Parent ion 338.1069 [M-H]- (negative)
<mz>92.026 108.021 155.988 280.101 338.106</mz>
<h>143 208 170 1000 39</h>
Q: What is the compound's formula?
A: C16H21NO5S
Q: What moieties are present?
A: carboxylic acid, sulfonamide, benzene ring, pyrrolidine
Q: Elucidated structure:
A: O=C(O)COc1ccc(S(=O)(=O)N2CCC3CCCCC32)cc1
Q: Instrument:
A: Bruker timsTOF Pro 2
Q: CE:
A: stepped 20/40/60 eV
Q: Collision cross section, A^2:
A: 185.0
